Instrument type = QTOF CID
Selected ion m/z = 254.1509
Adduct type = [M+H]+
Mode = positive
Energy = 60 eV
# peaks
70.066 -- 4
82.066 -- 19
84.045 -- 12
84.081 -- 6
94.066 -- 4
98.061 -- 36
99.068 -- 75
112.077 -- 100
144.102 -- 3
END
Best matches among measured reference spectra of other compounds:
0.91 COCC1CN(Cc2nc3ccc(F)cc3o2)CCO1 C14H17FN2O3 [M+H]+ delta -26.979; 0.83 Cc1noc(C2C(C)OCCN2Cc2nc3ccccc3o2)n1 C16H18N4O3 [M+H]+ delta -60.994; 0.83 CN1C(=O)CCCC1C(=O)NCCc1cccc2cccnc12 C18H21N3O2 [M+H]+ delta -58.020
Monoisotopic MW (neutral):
253.1426
Candidate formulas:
C12H19N3O3 (+3.9 ppm), C12H19F4N (-6.9 ppm), C7H20ClN7O (+7.3 ppm), C9H23N3O3S (-9.4 ppm); 9 CHNOPSFCl formulas within 10 ppm
Formula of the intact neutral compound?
C12H19N3O3
Formula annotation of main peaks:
112.077 C6H10NO+, 99.068 C5H9NO+, 98.061 C5H8NO+, 84.045 C4H6NO+, 82.066 C5H8N+
What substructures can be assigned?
methoxy, tertiary amine, morpholine
Which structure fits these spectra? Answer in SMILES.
COCC1CN(Cc2noc(C3CC3)n2)CCO1
Compound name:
4-[(5-cyclopropyl-1,2,4-oxadiazol-3-yl)methyl]-2-(methoxymethyl)morpholine
